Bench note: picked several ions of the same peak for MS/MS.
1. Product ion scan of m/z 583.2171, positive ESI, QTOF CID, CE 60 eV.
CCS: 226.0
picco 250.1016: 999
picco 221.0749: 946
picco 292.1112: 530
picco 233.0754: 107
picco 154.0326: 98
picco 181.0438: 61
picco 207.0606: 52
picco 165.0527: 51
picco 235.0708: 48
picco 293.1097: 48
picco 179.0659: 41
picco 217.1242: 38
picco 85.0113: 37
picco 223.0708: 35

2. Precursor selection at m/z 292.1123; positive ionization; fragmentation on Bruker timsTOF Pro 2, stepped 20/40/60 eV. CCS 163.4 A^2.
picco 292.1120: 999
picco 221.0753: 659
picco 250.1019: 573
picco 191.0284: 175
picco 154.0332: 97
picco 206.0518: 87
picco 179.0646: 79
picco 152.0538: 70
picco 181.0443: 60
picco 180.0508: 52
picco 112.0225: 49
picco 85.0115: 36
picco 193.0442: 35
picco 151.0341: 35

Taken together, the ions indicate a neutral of 291.1049 from 583.2171 as [2M+H]+, 291.1050 from 292.1123 as [M+H]+.
Which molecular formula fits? C14H17N3O2S
What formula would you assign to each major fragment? from the [2M+H]+ precursor, 292.1112 C14H18N3O2S+; 250.1016 C12H16N3OS+; 233.0754 C12H13N2OS+; 221.0749 C11H13N2OS+; 181.0438 C8H9N2OS+
Predicted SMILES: CC(=O)N1CCC(c2nc(-c3c(C)noc3C)cs2)C1
What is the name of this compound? 1-{3-[4-(3,5-dimethyl-1,2-oxazol-4-yl)-1,3-thiazol-2-yl]pyrrolidin-1-yl}ethan-1-one
